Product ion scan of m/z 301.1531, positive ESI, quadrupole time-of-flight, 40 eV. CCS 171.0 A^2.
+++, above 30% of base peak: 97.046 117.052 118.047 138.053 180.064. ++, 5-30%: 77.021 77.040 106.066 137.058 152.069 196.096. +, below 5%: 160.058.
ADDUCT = [M+H]+
CANDIDATE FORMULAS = C15H19F3N2O (+2.9 ppm), C9H24N4O5S (-3.1 ppm), C15H22F2N2S (-4.5 ppm), C11H26FN2O2PS (+7.2 ppm); 30 CHNOPSFCl formulas within 10 ppm
FORMULA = C15H19F3N2O
FRAGMENTS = 180.064 C7H9F3NO+; 118.047 C5H6F2N+; 117.052 C6H7F2+
NAME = 3-amino-3-phenyl-1-[4-(trifluoromethyl)piperidin-1-yl]propan-1-one
SMILES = NC(CC(=O)N1CCC(C(F)(F)F)CC1)c1ccccc1
